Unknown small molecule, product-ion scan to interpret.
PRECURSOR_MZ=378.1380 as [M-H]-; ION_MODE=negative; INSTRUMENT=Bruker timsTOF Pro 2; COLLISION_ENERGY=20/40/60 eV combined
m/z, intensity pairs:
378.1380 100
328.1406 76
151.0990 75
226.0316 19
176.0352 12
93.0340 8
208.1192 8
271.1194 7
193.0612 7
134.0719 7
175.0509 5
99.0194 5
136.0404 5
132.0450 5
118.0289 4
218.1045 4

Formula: C17H19F2N5O3. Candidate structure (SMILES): O=C(NCC(=O)N1CCCCC1c1nc[nH]n1)c1ccccc1OC(F)F.
